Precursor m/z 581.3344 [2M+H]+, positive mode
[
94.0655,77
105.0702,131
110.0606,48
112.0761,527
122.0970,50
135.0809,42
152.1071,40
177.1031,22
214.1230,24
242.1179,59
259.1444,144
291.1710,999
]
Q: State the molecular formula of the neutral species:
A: C16H22N2O3
Q: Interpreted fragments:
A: 291.1710 C16H23N2O3+; 259.1444 C15H19N2O2+; 242.1179 C15H16NO2+; 122.0970 C8H12N+; 112.0761 C6H10NO+; 110.0606 C6H8NO+; 105.0702 C8H9+; 94.0655 C6H8N+
Q: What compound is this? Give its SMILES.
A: COCc1cccc(CNC(=O)C2CC3OCCC3N2)c1
Q: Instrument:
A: Bruker timsTOF Pro 2
Q: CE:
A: stepped 20/40/60 eV
Q: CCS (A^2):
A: 228.2
